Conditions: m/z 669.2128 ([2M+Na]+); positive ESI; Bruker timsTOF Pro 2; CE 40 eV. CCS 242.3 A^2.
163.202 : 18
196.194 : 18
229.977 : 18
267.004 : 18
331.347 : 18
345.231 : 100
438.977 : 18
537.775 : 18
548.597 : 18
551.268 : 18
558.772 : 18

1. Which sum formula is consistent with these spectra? C15H18FN3O2S
